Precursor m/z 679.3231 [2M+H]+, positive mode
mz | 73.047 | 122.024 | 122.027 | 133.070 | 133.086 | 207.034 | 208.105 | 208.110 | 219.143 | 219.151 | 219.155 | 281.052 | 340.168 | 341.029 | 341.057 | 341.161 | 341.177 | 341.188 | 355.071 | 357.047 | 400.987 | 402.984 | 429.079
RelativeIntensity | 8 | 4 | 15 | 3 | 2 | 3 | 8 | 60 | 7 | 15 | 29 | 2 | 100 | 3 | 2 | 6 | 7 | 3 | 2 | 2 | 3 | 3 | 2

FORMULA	C19H21N3O3
GROUPS	amide, benzene ring, pyridine, piperazine
SMILES	Cc1cccc(CC(=O)N2CCN(C(=O)c3ccc(=O)[nH]c3)CC2)c1
INSTRUMENT	Bruker timsTOF Pro 2
COLLISION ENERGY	40 eV
CCS	241.4
